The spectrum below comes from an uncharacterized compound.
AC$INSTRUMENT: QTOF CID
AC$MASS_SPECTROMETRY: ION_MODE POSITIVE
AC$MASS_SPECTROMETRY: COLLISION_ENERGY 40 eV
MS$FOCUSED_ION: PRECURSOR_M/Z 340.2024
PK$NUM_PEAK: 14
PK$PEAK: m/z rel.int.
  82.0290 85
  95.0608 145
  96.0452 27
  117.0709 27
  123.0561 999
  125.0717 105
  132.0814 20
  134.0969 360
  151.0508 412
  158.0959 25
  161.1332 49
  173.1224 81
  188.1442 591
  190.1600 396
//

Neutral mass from [M+H]+: 340.2024 - 1.0073 = 339.1951 Da.
The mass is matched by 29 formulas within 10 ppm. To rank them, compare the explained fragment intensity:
C17H26FN3O3 -2.1 ppm, 99%
C20H25N3O2 +1.3 ppm, 97%
C17H29N3O2S -8.6 ppm, 97%
C15H26ClN7 +3.8 ppm, 90%
Fragment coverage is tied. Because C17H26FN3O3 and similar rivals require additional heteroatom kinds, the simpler C20H25N3O2 is chosen (+1.3 ppm; RDBE 10).
Identify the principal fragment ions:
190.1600 C13H20N+, loss of C7H6N2O2
188.1442 C13H18N+, loss of C7H8N2O2
173.1224 C12H15N+, loss of C8H11N2O2
151.0508 C7H7N2O2+, loss of C13H19N
134.0969 C9H12N+, loss of C11H14N2O2
125.0717 C6H9N2O+, loss of C14H17NO
123.0561 C6H7N2O+, loss of C14H19NO
95.0608 C5H7N2+, loss of C15H19NO2
82.0290 C4H4NO+, loss of C16H22N2O
Fragment-to-structure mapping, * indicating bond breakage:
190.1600 *N1CCc2cc(C(C)(C)C)ccc2C1
188.1442 *N1CCc2cc(C(C)(C)C)ccc2C1
151.0508 *C(=O)c1nc(C)c(C)[nH]c1=O
134.0969 *c1ccc2c(c1)CCN(*)C2
Identified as Cc1nc(C(=O)N2CCc3cc(C(C)(C)C)ccc3C2)c(=O)[nH]c1C (molecular formula C20H25N3O2).
